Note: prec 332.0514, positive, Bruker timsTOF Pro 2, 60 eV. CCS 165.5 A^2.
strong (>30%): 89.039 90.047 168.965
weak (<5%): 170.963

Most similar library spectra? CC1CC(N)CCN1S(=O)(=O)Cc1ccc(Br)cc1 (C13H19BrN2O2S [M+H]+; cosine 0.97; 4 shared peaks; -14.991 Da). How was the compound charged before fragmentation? [M+H]+. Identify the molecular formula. C14H14BrN5. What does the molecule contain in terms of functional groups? benzene ring; imidazole; pyrimidine; aryl bromide. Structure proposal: CN(C)c1ncnc2c1ncn2Cc1ccccc1Br.
